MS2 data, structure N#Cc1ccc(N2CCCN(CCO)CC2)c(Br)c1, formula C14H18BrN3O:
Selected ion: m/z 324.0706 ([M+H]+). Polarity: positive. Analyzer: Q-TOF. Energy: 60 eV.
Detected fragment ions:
+++ (30-100%): 208.9719 [C8H6BrN2+]; 143.0610 [C9H7N2+]; 129.0450 [C8H5N2+]. ++ (5-30%): 222.9867 [C9H8BrN2+]; 130.0526 [C8H6N2+]; 117.0581; 116.0508; 102.0346 [C7H4N+].
